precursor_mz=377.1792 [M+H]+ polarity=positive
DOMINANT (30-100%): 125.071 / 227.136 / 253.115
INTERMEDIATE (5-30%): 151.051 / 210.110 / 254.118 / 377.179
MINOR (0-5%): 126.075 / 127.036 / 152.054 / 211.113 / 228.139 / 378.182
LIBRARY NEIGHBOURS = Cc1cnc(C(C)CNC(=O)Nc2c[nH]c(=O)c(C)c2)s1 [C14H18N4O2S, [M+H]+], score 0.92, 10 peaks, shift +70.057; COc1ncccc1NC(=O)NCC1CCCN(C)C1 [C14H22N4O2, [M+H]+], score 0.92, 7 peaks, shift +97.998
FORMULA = C19H22F2N4O2
RDBE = 10
GROUPS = tertiary amine, urea, benzene ring, pyridine, piperidine, aryl fluoride
SMILES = Cn1cccc(NC(=O)NC2CCCN(Cc3c(F)cccc3F)C2)c1=O
NAME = 1-{1-[(2,6-difluorophenyl)methyl]piperidin-3-yl}-3-(1-methyl-2-oxo-1,2-dihydropyridin-3-yl)urea
INSTRUMENT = Bruker timsTOF Pro 2
COLLISION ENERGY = 20 eV
CCS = 191.9
